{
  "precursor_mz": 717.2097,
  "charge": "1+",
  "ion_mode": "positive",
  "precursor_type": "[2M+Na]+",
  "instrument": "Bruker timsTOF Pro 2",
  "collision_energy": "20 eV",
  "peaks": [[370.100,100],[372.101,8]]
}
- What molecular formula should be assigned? C17H18FN3O2S
- What's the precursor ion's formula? C34H36F2N6NaO4S2+
